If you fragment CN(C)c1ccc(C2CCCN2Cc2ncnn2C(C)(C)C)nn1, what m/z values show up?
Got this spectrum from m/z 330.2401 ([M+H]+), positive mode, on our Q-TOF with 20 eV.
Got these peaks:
{"peaks": [[111.067, 3, "C4H7N4+"], [151.099, 5, "C7H11N4+"], [164.119, 19, "C9H14N3+"], [176.119, 21, "C10H14N3+"], [205.145, 67, "C11H17N4+"], [207.161, 3, "C11H19N4+"], [274.178, 100, "C13H20N7+"], [330.240, 96, "C17H28N7+"]]}
Ion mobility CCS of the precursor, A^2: 182.5
